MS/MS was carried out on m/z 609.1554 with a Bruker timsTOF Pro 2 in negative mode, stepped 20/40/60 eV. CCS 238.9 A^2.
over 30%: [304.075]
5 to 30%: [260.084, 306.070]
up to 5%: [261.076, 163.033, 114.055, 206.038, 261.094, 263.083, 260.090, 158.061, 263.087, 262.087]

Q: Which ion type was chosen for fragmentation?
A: [2M-H]-
Q: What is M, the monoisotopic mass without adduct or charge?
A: 305.0819
Q: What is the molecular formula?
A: C16H16ClNO3
Q: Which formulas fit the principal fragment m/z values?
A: 304.075 C16H15ClNO3-; 260.084 C15H15ClNO-; 163.033 C10H8Cl-
Q: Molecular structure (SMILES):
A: c1(Cl)ccc2c(c1)CC1C(C(=O)N3CCC(C(=O)O)C3)C21
